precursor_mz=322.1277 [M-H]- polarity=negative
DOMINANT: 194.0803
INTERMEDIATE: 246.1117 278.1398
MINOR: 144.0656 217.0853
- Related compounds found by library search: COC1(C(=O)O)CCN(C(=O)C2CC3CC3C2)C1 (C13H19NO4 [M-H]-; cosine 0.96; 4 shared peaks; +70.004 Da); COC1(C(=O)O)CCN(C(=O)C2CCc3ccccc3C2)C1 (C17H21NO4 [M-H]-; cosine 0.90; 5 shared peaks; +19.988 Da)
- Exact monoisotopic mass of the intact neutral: 323.1344
- Determine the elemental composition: C14H20F3NO4
- Give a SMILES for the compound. C1(C(F)(F)F)CCCC(C(=O)N2CCC(OC)(C(=O)O)C2)C1
- MS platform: Bruker timsTOF Pro 2
- CE: 40 eV
- CCS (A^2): 176.3
